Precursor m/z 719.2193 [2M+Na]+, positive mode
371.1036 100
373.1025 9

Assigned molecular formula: C17H20N2O4S. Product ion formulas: 371.1036 C17H20N2NaO4S+. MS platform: Bruker timsTOF Pro 2. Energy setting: 60 eV. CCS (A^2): 253.3.
